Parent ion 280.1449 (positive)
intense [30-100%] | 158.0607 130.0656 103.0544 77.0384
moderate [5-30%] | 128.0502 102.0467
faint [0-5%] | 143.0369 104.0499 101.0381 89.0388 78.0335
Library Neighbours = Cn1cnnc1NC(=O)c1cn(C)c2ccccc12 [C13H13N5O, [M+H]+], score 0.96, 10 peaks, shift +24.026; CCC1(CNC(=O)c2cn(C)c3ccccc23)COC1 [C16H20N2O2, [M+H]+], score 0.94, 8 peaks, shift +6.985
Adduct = [M+H]+
Candidate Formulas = C17H17N3O (+1.7 ppm), C7H15F2N9O (+3.1 ppm), C7H18FN9S (-4.9 ppm), C10H14FN9 (+7.2 ppm), C13H23ClFNO2 (-9.0 ppm); 15 CHNOPSFCl formulas within 10 ppm
Formula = C17H17N3O
Precursor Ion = C17H18N3O+
Fragments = 158.0607 C10H8NO+, 130.0656 C9H8N+, 128.0502 C9H6N+, 77.0384 C6H5+
Rdbe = 11
Smiles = c1ccc2c(C(=O)NC(C)c3ccccn3)cn(C)c2c1
Instrument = Bruker timsTOF Pro 2
Collision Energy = 60 eV
Ccs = 166.6
